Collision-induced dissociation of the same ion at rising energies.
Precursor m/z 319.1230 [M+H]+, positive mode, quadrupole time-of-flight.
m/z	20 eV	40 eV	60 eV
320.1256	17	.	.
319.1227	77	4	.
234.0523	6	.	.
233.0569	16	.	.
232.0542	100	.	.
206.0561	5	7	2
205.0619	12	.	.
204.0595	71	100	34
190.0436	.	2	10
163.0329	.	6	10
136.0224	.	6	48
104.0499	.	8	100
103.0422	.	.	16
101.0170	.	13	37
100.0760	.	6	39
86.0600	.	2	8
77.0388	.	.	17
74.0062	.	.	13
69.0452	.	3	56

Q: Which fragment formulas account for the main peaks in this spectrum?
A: 232.0542 C11H10N3OS+, 204.0595 C10H10N3S+, 163.0329 C8H7N2S+, 100.0760 C5H10NO+, 77.0388 C6H5+, 69.0452 C3H5N2+
Q: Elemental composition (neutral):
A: C15H18N4O2S
Q: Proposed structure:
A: CN(CC(=O)N1CCOCC1)c1nc(-c2ccccc2)ns1
